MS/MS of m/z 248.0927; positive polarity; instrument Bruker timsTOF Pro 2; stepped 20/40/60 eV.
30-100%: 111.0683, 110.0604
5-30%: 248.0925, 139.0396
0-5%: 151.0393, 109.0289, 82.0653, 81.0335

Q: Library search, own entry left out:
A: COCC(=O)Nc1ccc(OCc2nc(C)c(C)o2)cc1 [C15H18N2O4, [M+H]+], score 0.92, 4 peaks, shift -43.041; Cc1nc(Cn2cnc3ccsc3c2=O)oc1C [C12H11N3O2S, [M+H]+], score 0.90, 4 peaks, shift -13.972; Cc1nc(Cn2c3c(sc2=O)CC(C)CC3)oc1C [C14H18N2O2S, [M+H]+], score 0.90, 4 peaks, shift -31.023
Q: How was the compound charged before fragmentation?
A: [M+H]+
Q: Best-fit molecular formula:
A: C13H13NO4
Q: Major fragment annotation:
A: 139.0396 C7H7O3+; 111.0683 C6H9NO+; 110.0604 C6H8NO+; 109.0289 C6H5O2+
Q: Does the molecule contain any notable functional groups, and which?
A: benzene ring
Q: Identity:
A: 2-[(1,3-dioxaindan-5-yloxy)methyl]-4,5-dimethyl-1,3-oxazole
Q: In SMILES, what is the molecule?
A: c1(COc2ccc3c(c2)OCO3)nc(C)c(C)o1
